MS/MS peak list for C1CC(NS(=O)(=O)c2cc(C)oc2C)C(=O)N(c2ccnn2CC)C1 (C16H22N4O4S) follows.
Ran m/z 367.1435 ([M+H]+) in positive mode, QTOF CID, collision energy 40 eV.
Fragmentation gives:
strong (>30%): 111.044 124.087 136.088 143.017 159.012 164.119 179.094 243.055
